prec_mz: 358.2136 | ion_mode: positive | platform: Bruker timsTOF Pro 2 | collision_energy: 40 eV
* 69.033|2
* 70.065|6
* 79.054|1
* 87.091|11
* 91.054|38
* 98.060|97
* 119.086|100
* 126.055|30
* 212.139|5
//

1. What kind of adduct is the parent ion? [M+H]+
2. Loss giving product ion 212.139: C10H10O
3. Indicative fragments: 70.065 = pyrrolinium (proline/pyrrolidine immonium)
4. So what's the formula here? C20H27N3O3
5. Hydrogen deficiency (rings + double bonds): 9
6. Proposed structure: CC(C)(C(=O)N1CCN(C(=O)CN2CCCC2=O)CC1)c1ccccc1
